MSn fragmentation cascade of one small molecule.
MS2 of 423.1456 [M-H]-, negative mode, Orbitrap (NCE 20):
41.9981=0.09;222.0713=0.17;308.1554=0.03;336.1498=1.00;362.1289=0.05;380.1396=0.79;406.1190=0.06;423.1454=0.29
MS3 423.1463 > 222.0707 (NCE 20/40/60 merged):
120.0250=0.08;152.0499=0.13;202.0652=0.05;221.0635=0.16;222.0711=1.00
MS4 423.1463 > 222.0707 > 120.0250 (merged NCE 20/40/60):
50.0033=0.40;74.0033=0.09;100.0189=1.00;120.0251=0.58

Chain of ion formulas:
C22H20FN4O4- -(C7H11N3O4)-> C15H9FN-
FORMULA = C22H21FN4O4
NAME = EiM08-22274
SMILES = NC(=O)NCCCC(NC(=O)c1cc(-c2ccc(F)cc2)nc2ccccc12)C(=O)O
